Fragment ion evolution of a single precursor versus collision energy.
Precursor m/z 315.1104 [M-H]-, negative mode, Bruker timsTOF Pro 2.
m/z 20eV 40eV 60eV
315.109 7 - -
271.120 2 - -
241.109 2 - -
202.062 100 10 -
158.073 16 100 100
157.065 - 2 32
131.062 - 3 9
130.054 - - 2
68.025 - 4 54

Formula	C15H16N4O4
Smiles	Cc1cc(C(=O)N2CCOCC2C(=O)O)ccc1-n1cncn1
